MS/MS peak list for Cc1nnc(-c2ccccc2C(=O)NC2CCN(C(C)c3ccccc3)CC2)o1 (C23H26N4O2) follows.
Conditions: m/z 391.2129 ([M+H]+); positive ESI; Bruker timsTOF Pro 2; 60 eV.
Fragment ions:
tall, >30%	105.0704; 187.0512
medium, 5-30%	77.0388; 79.0548; 103.0545; 105.0342; 130.0296; 162.0665
CCS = 192.5
